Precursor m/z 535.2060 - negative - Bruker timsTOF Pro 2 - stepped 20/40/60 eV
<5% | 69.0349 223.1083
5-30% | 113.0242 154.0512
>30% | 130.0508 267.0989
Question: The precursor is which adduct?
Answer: [2M-H]-
Question: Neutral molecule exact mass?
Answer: 268.1059
Question: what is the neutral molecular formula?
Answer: C12H16N2O5
Question: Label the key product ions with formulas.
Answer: 267.0989 C12H15N2O5-; 223.1083 C11H15N2O3-; 154.0512 C7H8NO3-; 130.0508 C5H8NO3-; 113.0242 C5H5O3-; 69.0349 C4H5O-
Question: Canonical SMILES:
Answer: Cc1onc(C)c1CC(=O)N1CCOCC1C(=O)O
